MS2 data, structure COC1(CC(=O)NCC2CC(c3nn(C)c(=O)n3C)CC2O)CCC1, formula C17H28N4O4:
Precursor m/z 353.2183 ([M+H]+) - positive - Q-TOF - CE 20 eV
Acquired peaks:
abundant (> 30 %): 321.192 / 303.182 / 192.114. less abundant (5–30 %): 353.219 / 235.120 / 253.130 / 209.141 / 335.208. low abundance (≤ 5 %): 95.050 / 180.114 / 227.151.
